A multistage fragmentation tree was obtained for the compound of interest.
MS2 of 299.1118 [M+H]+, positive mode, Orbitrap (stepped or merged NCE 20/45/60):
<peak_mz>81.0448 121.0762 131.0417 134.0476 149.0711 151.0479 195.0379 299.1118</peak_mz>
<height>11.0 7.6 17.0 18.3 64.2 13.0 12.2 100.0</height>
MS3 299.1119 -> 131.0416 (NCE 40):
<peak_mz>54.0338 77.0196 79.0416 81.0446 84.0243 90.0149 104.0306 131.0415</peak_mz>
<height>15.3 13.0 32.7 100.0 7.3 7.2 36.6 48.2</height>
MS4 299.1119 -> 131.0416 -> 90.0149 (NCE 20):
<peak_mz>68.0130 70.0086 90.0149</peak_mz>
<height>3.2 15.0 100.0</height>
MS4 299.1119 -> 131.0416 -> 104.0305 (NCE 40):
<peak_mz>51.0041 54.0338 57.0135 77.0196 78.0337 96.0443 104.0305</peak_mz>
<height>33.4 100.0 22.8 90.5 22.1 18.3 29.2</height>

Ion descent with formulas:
C13H14F3N4O+ -(C8H9FN2O)-> C5H5F2N2+ -(C2H3N)-> C3H2F2N+
C13H14F3N4O+ -(C8H9FN2O)-> C5H5F2N2+ -(CHN)-> C4H4F2N+
Anyone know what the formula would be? C13H13F3N4O
Which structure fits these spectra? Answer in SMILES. CCc1ccncc1NC(=O)c1ccn(CC(F)(F)F)n1
